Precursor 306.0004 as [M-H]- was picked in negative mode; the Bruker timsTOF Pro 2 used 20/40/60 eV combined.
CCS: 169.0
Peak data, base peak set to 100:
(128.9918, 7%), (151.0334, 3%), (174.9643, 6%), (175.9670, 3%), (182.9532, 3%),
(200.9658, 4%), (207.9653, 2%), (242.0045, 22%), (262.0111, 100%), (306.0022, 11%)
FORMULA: C11H11ClFNO4S
SMILES: O=C(O)C1CCN(S(=O)(=O)c2cccc(Cl)c2F)C1
